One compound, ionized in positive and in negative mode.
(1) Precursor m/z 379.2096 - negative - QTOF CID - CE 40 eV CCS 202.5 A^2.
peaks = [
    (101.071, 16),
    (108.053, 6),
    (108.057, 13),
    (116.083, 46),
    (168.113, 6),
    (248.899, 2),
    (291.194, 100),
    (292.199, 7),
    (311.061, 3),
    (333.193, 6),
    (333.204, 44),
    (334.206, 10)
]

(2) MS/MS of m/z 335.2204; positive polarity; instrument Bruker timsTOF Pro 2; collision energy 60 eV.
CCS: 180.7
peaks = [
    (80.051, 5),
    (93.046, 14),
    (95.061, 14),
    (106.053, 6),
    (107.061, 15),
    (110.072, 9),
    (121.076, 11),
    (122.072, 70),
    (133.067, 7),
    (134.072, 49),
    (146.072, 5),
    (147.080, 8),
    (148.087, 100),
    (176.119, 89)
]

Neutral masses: 334.2114 from 379.2096 as [M+HCOO]-; 334.2131 from 335.2204 as [M+H]+.
formula: C16H26N6O2
fragments: from the [M+H]+ precursor, 176.119 C10H14N3+; 148.087 C8H10N3+; 134.072 C7H8N3+; 122.072 C6H8N3+; 107.061 C6H7N2+
name: N-(2-acetamidoethyl)-2-{[1-(6-methylpyridazin-3-yl)piperidin-3-yl]amino}acetamide
smiles: CC(=O)NCCNC(=O)CNC1CCCN(c2ccc(C)nn2)C1
